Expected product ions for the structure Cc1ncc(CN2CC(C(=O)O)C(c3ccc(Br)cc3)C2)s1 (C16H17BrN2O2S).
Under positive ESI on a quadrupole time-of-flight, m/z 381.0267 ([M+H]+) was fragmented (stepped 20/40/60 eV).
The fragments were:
>30%: [112.0221]
5-30%: [70.9953]
<5%: [270.0136	381.0283]
Ion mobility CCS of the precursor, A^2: 182.9
